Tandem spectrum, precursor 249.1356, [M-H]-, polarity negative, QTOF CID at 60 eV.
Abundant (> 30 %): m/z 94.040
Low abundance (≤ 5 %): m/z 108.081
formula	C12H18N4O2
fragments	94.040 C4H4N3-
groups	urea, morpholine
smiles	CC1N(C(=O)Nc2ccnnc2)CCOC1(C)C
